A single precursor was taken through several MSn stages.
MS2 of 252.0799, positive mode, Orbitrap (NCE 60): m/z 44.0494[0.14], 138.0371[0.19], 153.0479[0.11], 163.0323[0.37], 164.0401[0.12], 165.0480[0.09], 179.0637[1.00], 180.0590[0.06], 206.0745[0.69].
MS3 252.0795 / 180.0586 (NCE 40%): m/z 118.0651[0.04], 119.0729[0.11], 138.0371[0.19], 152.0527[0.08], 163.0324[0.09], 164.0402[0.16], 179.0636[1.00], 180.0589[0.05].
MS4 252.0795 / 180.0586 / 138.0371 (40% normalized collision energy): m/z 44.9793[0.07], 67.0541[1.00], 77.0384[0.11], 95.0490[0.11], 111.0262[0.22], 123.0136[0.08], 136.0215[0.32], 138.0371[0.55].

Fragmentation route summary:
C11H14N3O2S+, minus C3H4O2 gives C8H10N3S+, minus CH2N2 gives C7H8NS+
1. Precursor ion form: [M+H]+
2. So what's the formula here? C11H13N3O2S
3. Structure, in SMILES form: Cc1sc2ncnc(NC(C)C(=O)O)c2c1C
